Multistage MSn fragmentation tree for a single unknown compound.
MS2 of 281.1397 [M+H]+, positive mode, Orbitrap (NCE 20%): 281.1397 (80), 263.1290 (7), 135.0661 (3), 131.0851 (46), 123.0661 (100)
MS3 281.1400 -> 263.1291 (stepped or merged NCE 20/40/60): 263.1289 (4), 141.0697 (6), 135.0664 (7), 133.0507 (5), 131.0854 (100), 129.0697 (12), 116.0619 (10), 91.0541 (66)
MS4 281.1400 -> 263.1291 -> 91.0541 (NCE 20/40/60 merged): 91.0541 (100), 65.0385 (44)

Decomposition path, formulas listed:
C16H17N4O+ -(H2O)-> C16H15N4+ -(C9H8N4)-> C7H7+
1. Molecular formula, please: C16H16N4O
2. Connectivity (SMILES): Cn1cc(C#N)c(NC(=O)C2CCc3ccccc3C2)n1
